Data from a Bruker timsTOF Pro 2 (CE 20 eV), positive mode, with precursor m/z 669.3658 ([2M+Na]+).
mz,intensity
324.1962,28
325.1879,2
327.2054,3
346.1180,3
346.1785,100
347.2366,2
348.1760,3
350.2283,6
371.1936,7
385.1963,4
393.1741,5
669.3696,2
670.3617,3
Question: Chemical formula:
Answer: C21H25NO2
